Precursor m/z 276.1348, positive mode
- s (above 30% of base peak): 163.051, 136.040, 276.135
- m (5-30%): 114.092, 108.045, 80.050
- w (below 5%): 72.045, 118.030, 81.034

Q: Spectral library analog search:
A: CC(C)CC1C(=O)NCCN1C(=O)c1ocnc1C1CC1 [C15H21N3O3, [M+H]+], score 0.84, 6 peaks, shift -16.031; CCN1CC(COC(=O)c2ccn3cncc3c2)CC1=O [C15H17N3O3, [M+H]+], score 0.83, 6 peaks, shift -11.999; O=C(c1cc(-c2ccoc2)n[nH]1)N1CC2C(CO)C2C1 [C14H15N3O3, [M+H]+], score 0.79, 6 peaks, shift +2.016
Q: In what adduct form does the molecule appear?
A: [M+H]+
Q: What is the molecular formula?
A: C14H17N3O3
Q: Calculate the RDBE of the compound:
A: 8
Q: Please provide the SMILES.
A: CC(C)NC(=O)CCOC(=O)c1ccn2cncc2c1
Q: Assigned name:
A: 2-[(propan-2-yl)carbamoyl]ethyl imidazo[1,5-a]pyridine-7-carboxylate
Q: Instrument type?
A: Bruker timsTOF Pro 2
Q: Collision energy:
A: 20/40/60 eV combined
Q: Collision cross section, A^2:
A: 171.8
